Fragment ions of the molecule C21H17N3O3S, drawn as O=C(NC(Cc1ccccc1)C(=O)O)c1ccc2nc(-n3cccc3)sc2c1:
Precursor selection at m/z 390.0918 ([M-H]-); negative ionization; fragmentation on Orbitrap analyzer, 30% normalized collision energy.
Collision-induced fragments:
{"mz": [41.9979, 91.0544, 146.0599, 147.0438, 150.0006, 199.0318, 242.0375, 243.0215, 254.0373, 255.0453, 346.0997],
 "intensity": [17, 4, 3, 2, 4, 100, 16, 3, 2, 4, 27],
 "ann": ["CNO-", "C7H7-", "C9H8NO-", "", "", "", "", "", "", "", "C20H16N3OS-"]}
